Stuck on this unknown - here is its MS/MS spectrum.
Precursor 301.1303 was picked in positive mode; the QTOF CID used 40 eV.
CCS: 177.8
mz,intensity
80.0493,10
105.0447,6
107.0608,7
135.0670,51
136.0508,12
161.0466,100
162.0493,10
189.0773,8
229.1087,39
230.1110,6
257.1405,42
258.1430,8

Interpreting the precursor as [M+H]+ gives M = 301.1303 - 1.0073, i.e. 300.1230 Da.
Tolerance 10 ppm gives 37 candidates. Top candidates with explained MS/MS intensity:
C15H16N4O3 +2.6 ppm, 92%
C15H24O2S2 +4.2 ppm, 63%
C9H17N8O2P +6.0 ppm, 92%
C10H14F2N8O -9.5 ppm, 80%
Tie-break: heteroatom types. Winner C15H16N4O3 (+2.6 ppm, RDBE 10); runner-up C9H17N8O2P needs more element kinds.
How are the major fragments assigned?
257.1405 C14H17N4O+, loss of carbon dioxide (CO2)
229.1087 C12H13N4O+, loss of C3H4O2
189.0773 C9H9N4O+, loss of C6H8O2
161.0466 C7H5N4O+, loss of C8H12O2
135.0670 C6H7N4+, loss of C9H10O3
Structural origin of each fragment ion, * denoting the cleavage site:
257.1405 *C1(C(=O)Nc2ccc3[nH]nnc3c2)CC2(CCC2)C1
161.0466 *C(=O)Nc1ccc2[nH]nnc2c1
135.0670 *Nc1ccc2[nH]nnc2c1
Output: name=2-[(1H-1,2,3-benzotriazol-5-yl)carbamoyl]spiro[3.3]heptane-2-carboxylic acid; formula=C15H16N4O3; smiles=O=C(O)C1(C(=O)Nc2ccc3[nH]nnc3c2)CC2(CCC2)C1
